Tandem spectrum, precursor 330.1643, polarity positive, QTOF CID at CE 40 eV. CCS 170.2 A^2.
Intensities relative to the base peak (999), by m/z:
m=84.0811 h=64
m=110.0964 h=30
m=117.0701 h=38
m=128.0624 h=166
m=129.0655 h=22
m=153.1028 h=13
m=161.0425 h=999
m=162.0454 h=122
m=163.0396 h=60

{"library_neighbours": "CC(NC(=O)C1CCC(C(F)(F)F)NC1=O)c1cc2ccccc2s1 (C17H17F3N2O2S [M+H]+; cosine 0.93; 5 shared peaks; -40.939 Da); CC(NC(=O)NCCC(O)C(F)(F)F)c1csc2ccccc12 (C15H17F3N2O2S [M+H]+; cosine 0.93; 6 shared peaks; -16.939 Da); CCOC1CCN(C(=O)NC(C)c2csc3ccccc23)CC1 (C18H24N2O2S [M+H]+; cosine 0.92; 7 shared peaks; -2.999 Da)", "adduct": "[M+H]+", "formula": "C18H23N3OS", "smiles": "CC(NC(=O)NCC1=CCN(C)CC1)c1cc2ccccc2s1"}
